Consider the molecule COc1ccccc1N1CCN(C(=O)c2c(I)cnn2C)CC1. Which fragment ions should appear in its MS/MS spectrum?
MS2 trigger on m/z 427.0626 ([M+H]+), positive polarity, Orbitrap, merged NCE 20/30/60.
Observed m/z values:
234.937 100 C5H4IN2O+
427.062 63 C16H20IN4O2+
384.020 35 C14H15IN3O2+
303.994 28 C9H11IN3O+
277.979 25 C7H9IN3O+
252.947 20
233.953 6 C5H5IN3+
150.091 4 C9H12NO+
80.037 4 C4H4N2+
108.032 4 C5H4N2O+
191.118 3 C11H15N2O+
120.044 3 C7H6NO+
